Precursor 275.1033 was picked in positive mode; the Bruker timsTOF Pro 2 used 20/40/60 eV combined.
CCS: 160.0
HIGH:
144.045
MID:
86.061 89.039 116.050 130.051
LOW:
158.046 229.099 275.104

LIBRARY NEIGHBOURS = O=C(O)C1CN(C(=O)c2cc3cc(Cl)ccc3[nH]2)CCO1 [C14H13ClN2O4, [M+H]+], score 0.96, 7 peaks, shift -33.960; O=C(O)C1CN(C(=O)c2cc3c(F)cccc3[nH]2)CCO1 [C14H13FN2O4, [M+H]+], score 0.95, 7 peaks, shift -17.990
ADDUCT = [M+H]+
NEUTRAL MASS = 274.0954
CANDIDATE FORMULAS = C14H14N2O4 (+2.4 ppm), C12H19FN2S2 (-4.9 ppm), C7H19FN4O2S2 (+9.8 ppm), C11H18N2O4S (-9.9 ppm); 34 CHNOPSFCl formulas within 10 ppm
FORMULA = C14H14N2O4
RDBE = 9
SMILES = O=C(O)C1CN(C(=O)c2cc3ccccc3[nH]2)CCO1
